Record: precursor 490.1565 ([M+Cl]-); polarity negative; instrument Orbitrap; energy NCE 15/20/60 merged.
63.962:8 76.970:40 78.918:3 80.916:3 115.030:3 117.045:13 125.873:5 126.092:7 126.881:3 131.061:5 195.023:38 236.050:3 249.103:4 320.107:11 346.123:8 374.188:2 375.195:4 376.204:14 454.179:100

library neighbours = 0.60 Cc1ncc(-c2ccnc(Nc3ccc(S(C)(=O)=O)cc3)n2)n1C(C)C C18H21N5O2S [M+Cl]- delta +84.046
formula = C24H29N3O4S
precursor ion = C24H29ClN3O4S-
neutral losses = ClH (hydrogen chloride) to 454.179
groups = amide, methoxy, aniline nitrogen, sulfonamide, benzene ring
smiles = COc1ccc(C2CC(c3cccc(NS(C)(=O)=O)c3)=NN2C(=O)C2CCCCC2)cc1
